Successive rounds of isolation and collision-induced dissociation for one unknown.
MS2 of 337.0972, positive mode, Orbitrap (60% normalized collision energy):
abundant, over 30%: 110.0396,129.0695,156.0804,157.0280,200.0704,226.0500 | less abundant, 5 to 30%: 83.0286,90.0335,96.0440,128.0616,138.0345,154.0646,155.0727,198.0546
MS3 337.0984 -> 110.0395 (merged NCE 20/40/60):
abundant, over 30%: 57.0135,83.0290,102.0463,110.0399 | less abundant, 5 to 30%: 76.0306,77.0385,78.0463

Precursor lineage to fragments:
C19H14FN2O3+ -(C13H9NO3)-> C6H5FN+
{"adduct": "[M+H]+", "formula": "C19H13FN2O3", "name": "N-(2-FLUOROPHENYL)-1-METHYL-4-OXO-1H,4H-CHROMENO[4,3-B]PYRROLE-2-CARBOXAMIDE", "smiles": "c12ccccc1oc(=O)c1cc(C(=O)Nc3ccccc3F)n(C)c12"}
